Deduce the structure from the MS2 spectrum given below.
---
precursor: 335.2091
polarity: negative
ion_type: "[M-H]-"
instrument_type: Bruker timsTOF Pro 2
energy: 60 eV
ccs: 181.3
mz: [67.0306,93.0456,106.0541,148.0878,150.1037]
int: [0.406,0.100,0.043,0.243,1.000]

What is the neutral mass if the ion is [M-H]-? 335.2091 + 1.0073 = 336.2164 Da.
Accurate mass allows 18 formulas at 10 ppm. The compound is C17H28N4O3 (+0.7 ppm, 6 rings plus double bonds).
Formulas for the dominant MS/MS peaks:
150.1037 C8H12N3-, loss of C9H15NO3
148.0878 C8H10N3-, loss of C9H17NO3
106.0541 C6H6N2-, loss of C11H21N2O3
93.0456 C5H5N2-, loss of C12H22N2O3
67.0306 C3H3N2-, loss of C14H24N2O3
Possible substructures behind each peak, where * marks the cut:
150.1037 *N1CCCCC1c1cc[nH]n1
148.0878 *N1CCCCC1c1cc[nH]n1
106.0541 *CCC(*)c1cc[nH]n1
93.0456 *CC(*)c1cc[nH]n1
Candidate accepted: COCC1(CNC(=O)N2CCCCC2c2cc[nH]n2)CCOCC1, C17H28N4O3.
